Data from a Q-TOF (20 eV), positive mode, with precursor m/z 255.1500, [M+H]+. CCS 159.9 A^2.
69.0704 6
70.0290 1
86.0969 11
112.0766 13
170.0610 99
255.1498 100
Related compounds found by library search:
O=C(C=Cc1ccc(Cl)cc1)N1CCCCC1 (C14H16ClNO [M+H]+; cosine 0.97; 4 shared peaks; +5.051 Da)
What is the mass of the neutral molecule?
254.1419
Identify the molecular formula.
C16H18N2O
Main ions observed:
170.0610 C11H8NO+, 112.0766 C6H10NO+, 86.0969 C5H12N+
What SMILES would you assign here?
CCC1CN(C(=O)c2c[nH]cc2-c2ccccc2)C1
